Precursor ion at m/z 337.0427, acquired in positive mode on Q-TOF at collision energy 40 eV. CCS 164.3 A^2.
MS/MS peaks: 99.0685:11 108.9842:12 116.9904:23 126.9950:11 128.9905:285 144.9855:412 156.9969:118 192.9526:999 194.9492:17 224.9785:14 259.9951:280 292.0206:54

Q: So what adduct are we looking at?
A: [M+H]+
Q: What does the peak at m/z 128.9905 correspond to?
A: C6H3ClF+
Q: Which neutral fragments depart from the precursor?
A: CH3NO (formamide (or NH3 + CO)) to 292.0206
Q: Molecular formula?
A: C12H14ClFN2O4S
Q: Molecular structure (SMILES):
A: COC1CC(C(N)=O)N(S(=O)(=O)c2c(F)cccc2Cl)C1
